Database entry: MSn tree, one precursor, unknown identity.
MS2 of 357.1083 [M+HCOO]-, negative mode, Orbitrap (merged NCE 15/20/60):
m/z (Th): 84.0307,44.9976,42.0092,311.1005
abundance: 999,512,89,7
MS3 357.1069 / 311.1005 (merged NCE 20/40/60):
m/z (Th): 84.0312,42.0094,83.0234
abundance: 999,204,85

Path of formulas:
C13H18ClN6O4-, minus CH2O2 gives C12H16ClN6O2-
- Candidate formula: C12H17ClN6O2
- Give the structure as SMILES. CCOc1cc(CNn2nnnc2N)cc(Cl)c1OCC
